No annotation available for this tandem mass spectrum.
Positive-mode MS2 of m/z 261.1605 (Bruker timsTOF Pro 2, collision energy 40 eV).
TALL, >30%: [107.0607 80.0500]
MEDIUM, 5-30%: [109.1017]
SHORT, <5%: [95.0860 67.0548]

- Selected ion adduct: [M+H]+
- Formula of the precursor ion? C15H21N2O2+
- Can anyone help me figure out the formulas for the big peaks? 109.1017 C8H13+; 107.0607 C6H7N2+; 95.0860 C7H11+; 80.0500 C5H6N+
- what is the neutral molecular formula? C15H20N2O2
- Notes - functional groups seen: amide, alcohol, pyridine
- Give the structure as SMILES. C1C2CCC1C(CC(=O)Nc1ncccc1CO)C2
